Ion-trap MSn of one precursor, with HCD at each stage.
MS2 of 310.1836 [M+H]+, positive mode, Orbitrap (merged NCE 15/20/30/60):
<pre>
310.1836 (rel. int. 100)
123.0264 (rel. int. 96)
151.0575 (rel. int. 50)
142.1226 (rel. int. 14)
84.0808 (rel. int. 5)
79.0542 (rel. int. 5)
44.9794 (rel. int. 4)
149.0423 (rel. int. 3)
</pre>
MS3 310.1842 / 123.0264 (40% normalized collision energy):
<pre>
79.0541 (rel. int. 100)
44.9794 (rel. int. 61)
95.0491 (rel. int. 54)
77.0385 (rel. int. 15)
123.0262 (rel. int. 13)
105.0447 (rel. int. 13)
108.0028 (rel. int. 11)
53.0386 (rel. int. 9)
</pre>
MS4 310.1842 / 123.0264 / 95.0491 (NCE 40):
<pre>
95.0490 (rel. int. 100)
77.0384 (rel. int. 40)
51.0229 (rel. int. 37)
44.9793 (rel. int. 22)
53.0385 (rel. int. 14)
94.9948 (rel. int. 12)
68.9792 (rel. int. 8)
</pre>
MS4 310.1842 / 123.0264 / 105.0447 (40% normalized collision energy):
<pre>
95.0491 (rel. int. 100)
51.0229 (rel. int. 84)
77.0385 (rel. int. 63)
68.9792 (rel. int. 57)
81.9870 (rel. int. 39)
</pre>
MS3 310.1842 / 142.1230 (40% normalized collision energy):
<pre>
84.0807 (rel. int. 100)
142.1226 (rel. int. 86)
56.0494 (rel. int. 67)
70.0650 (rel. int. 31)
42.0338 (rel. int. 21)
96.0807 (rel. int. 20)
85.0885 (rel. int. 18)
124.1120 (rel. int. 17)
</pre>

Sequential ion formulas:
C17H28NO2S+, minus C10H21NO2 gives C7H7S+
C17H28NO2S+, minus C9H12OS gives C8H16NO+
Formula: C17H27NO2S. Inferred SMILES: c1(C)ccc(SCCOCCN2CC(C)OC(C)C2)cc1.
